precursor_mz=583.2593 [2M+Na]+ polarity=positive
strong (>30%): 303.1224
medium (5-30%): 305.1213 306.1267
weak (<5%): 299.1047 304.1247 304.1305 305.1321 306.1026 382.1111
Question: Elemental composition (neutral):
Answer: C15H21ClN2O
Question: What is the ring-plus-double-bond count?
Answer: 6
Question: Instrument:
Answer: Bruker timsTOF Pro 2
Question: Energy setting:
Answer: 20 eV
Question: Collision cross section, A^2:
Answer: 238.0
